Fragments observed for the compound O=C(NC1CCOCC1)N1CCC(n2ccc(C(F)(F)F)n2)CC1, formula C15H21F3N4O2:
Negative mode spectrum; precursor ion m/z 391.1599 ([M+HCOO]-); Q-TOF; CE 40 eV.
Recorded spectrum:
strong (>30%): 135.0177 [C4H2F3N2-]
medium (5-30%): 218.0912 [C9H11F3N3-] 148.0891
weak (<5%): 345.1539 [C15H20F3N4O2-] 123.0935
CCS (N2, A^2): 191.2
